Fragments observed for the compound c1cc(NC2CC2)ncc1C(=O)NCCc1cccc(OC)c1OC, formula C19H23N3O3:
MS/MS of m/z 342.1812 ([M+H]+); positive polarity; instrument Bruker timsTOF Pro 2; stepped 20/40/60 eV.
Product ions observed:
118.053	7
119.061	13
133.077	17
134.082	58
135.089	8
150.068	7
161.072	77
178.098	6
190.098	24
342.181	100
CCS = 185.1
